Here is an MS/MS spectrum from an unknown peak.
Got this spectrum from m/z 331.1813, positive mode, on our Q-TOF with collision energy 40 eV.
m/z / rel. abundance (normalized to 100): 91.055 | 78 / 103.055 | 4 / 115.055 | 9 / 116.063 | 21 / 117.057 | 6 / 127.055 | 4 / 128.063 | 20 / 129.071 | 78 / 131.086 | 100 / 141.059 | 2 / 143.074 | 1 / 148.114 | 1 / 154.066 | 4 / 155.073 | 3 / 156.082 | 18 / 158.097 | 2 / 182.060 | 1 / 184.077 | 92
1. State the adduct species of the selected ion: [M+H]+
2. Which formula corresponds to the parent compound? C22H22N2O
3. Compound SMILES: O=C(c1cc2c(C3CC3)cccc2[nH]1)N1CC(Cc2ccccc2)C1
